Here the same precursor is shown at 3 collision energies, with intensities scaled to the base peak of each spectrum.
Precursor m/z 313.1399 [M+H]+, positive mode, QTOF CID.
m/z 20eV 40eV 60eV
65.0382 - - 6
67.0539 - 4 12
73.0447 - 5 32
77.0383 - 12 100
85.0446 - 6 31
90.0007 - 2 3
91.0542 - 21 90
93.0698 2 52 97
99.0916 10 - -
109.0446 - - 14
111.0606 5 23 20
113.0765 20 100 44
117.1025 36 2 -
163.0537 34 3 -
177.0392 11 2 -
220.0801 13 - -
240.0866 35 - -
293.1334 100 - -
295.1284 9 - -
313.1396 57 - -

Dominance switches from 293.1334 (C12H22FN2O3S+) to 77.0383 (C6H5+) across the collision energy range.
Best-fit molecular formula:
C12H22F2N2O3S
Annotated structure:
CCNC(=O)C(C)NS(=O)(=O)CC1CCC(F)(F)CC1
